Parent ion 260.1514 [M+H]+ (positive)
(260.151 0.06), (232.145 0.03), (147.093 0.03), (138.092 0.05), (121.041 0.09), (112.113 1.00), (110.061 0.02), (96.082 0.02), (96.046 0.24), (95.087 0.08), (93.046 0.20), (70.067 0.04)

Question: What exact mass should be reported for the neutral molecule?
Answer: 259.1433
Question: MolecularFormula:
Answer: C13H17N5O
Question: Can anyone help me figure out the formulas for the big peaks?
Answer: 138.092 C8H12NO+; 112.113 C7H14N+; 96.046 C5H6NO+; 95.087 C7H11+; 70.067 C4H8N+
Question: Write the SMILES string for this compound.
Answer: C1CCC(C)N(C(=O)c2ccc3nnnn3c2)C1C
Question: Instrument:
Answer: Bruker timsTOF Pro 2
Question: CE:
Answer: 20/40/60 eV combined
Question: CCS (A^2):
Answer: 248.1
